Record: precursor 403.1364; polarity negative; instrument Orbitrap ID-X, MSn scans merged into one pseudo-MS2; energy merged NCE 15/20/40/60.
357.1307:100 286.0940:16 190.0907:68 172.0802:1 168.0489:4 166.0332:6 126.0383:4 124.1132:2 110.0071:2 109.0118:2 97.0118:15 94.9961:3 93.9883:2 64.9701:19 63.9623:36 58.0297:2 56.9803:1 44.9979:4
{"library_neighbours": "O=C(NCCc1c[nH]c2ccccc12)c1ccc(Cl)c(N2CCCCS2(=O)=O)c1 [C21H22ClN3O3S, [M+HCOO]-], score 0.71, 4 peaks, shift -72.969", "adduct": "[M+HCOO]-", "formula": "C16H26N2O3S2", "smiles": "CC(=O)NCCc1ccc(S(=O)(=O)NC2CCCCCCC2)s1"}
